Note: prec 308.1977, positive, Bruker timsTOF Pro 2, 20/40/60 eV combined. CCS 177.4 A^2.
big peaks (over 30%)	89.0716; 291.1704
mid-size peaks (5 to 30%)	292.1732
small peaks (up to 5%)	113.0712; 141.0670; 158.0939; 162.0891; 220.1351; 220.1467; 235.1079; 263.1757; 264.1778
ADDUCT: [M+H]+
FORMULA: C16H25N3O3
FRAGMENTS: 291.1704 C16H23N2O3+, 263.1757 C15H23N2O2+, 158.0939 C6H12N3O2+, 141.0670 C6H9N2O2+, 89.0716 C3H9N2O+
NEUTRAL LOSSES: H3N (ammonia) to 291.1704, CH3NO (formamide (or NH3 + CO)) to 263.1757
SMILES: CN(CC(N)=O)C(=O)NCCOc1ccccc1C(C)(C)C
NAME: 2-({[2-(2-tert-butylphenoxy)ethyl]carbamoyl}(methyl)amino)acetamide
